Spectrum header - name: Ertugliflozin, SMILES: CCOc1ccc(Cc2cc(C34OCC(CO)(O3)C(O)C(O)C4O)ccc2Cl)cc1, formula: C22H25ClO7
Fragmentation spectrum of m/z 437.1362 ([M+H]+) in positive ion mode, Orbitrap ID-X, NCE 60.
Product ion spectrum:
- >30%: 107.0487 135.0800 207.0206 181.0649 153.0096
